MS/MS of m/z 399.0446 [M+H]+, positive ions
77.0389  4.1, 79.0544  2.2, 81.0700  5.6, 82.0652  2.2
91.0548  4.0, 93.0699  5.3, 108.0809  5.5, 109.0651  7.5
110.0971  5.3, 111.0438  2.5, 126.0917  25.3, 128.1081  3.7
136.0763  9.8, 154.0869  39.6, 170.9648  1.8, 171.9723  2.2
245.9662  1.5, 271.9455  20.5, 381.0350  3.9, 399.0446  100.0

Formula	C16H16Cl2N4O2S
Fragments	271.9455 C9H4Cl2N3OS+; 154.0869 C8H12NO2+; 136.0763 C8H10NO+; 126.0917 C7H12NO+; 109.0651 C7H9O+
Smiles	O=C(Nc1nnc(-c2cc(Cl)cc(Cl)c2)s1)N1CCC2CCC(O)C21
Instrument	Bruker timsTOF Pro 2
Collision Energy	stepped 20/40/60 eV
Ccs	193.4
